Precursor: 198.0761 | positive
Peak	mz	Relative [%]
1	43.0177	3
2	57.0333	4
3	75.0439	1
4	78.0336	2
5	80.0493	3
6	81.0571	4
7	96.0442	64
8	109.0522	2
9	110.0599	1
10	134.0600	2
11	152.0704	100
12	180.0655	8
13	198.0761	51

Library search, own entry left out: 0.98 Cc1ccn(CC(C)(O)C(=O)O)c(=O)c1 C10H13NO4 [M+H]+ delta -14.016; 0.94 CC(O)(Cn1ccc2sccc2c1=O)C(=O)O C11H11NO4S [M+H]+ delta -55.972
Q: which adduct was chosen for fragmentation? [M+H]+
Chemical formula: C9H11NO4
Fragmentation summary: 180.0655 C9H10NO3+, 152.0704 C8H10NO2+, 96.0442 C5H6NO+, 81.0571 C5H7N+, 57.0333 C3H5O+
2D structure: CC(O)(Cn1ccccc1=O)C(=O)O
MS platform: Orbitrap ID-X
Energy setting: stepped or merged NCE 15/20/30/60
